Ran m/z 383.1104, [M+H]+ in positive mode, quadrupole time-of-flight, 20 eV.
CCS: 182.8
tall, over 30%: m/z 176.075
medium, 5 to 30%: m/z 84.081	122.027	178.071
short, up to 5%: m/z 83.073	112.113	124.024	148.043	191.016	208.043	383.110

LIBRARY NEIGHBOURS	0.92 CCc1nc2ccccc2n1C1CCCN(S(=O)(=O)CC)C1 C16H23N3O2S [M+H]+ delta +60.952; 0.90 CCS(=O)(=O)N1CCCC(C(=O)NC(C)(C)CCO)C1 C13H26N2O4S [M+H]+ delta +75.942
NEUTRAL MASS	382.1021
FORMULA	C17H22N2O4S2
DIAGNOSTIC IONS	84.081 = tetrahydropyridinium (piperidine type)
GROUPS	sulfonamide, benzene ring, piperidine
SMILES	CCS(=O)(=O)N1CCC(NS(=O)(=O)c2ccc3ccccc3c2)CC1
NAME	N-[1-(ethanesulfonyl)piperidin-4-yl]naphthalene-2-sulfonamide
